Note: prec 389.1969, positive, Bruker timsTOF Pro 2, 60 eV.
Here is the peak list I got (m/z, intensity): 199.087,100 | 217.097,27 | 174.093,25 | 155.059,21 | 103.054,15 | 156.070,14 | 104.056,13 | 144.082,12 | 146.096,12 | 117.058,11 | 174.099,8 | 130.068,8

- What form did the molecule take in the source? [M+H]+
- Write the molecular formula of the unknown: C23H24N4O2
- Compound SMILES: Cc1ccc(-n2nc(C(=O)NC(C)c3ccc4c(c3)CCC(=O)N4)cc2C)cc1
